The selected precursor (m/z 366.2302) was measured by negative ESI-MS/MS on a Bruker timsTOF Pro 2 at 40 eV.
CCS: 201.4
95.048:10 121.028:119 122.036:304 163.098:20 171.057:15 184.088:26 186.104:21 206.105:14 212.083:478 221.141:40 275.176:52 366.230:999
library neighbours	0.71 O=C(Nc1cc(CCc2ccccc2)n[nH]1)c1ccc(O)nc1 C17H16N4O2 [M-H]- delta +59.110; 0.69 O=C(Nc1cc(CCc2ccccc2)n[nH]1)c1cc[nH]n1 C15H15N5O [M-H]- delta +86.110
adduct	[M-H]-
candidate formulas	C21H29N5O (+0.7 ppm), C20H34ClN3O (-4.3 ppm), C17H37NO5S (-4.8 ppm), C18H33N5OS (-8.5 ppm); 23 CHNOPSFCl formulas within 10 ppm
formula	C21H29N5O
fragments	275.176 C14H21N5O-, 212.083 C12H10N3O-, 122.036 C5H4N3O-, 121.028 C5H3N3O-
smiles	Cc1cc(NC(=O)N2CCN(C3CCCC3)CC2)n(Cc2ccccc2)n1
name	N-(1-benzyl-3-methyl-1H-pyrazol-5-yl)-4-cyclopentylpiperazine-1-carboxamide
